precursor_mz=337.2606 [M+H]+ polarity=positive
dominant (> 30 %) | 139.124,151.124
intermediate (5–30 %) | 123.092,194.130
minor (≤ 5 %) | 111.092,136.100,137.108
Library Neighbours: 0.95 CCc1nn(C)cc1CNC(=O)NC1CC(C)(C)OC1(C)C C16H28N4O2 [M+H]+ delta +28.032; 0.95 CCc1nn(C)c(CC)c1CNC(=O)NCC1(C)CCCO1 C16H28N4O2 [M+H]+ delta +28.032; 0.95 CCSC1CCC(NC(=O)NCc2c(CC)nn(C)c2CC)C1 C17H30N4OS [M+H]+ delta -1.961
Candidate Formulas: C11H32N10S (+0.3 ppm), C18H32N4O2 (+2.4 ppm), C15H36N4O2S (-7.7 ppm), C13H30F2N8 (-8.4 ppm), C16H31F3N4 (+9.6 ppm); 12 CHNOPSFCl formulas within 10 ppm
Formula: C18H32N4O2
Smiles: CCc1nn(C)c(CC)c1CNC(=O)NC1C(C)C(OC)C1(C)C
Instrument: Bruker timsTOF Pro 2
Collision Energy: 40 eV
Ccs: 191.9
